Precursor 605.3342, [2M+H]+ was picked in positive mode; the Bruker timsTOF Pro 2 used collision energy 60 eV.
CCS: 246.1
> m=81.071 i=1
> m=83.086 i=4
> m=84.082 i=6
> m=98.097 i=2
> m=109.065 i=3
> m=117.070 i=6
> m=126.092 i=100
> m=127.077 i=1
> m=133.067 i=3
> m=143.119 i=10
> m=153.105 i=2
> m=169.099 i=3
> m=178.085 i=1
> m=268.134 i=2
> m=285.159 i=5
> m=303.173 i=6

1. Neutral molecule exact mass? 302.1630
2. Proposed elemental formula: C17H22N2O3
3. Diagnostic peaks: 84.082 = tetrahydropyridinium (piperidine type)
4. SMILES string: c12ccccc1CC(O)(C(=O)NC1CCC(=O)NC1(C)C)C2
